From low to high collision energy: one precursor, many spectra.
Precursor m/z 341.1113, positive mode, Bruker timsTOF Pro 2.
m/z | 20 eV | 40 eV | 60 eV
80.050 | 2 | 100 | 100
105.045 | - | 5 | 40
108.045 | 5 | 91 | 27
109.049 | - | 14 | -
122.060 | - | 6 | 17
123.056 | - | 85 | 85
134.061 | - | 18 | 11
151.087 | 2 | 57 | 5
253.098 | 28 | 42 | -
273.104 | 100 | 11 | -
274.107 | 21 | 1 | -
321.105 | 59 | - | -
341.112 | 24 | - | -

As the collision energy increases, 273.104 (C15H14FN2O2+) gives way to 80.050 (C5H6N+) as the dominant ion.
adduct	[M+H]+
fragments	321.105 C16H15F2N2O3+, 273.104 C15H14FN2O2+, 108.045 C6H6NO+, 105.045 C6H5N2+, 80.050 C5H6N+
formula	C16H15F3N2O3
smiles	CC(Oc1ccccc1C(F)(F)F)C(=O)NCc1ccnc(O)c1
